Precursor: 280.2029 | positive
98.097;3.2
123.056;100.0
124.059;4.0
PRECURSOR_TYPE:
[M+H]+
So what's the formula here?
C15H25N3O2
Which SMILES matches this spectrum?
CCCOC1CCCN(C(=O)c2n[nH]c(C)c2C)CC1
What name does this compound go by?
1-(4,5-dimethyl-1H-pyrazole-3-carbonyl)-4-propoxyazepane
Which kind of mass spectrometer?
Bruker timsTOF Pro 2
Which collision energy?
40 eV
Collision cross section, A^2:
166.6
